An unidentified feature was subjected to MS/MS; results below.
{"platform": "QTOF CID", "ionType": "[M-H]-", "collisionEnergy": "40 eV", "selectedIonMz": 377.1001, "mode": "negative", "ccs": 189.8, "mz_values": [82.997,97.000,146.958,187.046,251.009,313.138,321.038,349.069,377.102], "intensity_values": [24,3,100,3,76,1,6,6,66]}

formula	C18H22N2O3S2
smiles	C=C(C)CN(CC)C(=O)Cc1ccc(NS(=O)(=O)c2cccs2)cc1
name	N-ethyl-N-(2-methylprop-2-en-1-yl)-2-[4-(thiophene-2-sulfonamido)phenyl]acetamide
